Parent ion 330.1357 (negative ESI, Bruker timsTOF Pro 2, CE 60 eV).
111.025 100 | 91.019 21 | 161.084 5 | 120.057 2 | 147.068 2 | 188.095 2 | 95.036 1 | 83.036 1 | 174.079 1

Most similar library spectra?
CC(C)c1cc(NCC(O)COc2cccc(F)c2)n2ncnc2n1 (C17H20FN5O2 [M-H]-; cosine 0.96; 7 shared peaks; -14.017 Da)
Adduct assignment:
[M-H]-
Which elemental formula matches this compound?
C16H18FN5O2
SMILES:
CCc1cc(NCC(O)COc2cccc(F)c2)n2ncnc2n1
Which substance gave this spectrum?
1-({5-ethyl-[1,2,4]triazolo[1,5-a]pyrimidin-7-yl}amino)-3-(3-fluorophenoxy)propan-2-ol
